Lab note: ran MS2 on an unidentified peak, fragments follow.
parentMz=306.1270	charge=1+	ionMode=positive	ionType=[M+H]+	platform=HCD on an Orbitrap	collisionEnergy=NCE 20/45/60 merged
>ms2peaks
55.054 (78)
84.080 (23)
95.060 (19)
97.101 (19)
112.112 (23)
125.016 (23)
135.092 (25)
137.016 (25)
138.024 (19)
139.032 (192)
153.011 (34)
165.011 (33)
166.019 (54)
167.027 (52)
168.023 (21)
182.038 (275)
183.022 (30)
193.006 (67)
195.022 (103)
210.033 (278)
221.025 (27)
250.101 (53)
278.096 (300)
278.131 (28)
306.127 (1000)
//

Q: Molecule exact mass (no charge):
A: 305.1198
Q: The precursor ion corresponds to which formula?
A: C15H20N3O2S+
Q: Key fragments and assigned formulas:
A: 278.096 C13H16N3O2S+; 210.033 C8H8N3O2S+; 182.038 C7H8N3OS+
Q: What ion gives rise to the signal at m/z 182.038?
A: C7H8N3OS+
Q: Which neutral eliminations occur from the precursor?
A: C2H4 (ethylene) to 278.096
Q: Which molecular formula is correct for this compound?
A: C15H19N3O2S
Q: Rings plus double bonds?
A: 8
Q: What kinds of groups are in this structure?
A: amide, lactam, thioether, pyridine
Q: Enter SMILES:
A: CCC1(CNC(=O)c2cnc3c(c2)NC(=O)CS3)CCC1
